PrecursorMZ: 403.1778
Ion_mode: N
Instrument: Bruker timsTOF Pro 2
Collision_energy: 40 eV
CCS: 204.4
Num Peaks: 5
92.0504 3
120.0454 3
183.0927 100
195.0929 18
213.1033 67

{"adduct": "[M-H]-", "formula": "C23H24N4O3", "groups": "amide, benzene ring, pyrazole", "smiles": "CC(=O)Nc1ccc(CNC(=O)C2CCOC2c2cnn(-c3ccccc3)c2)cc1"}
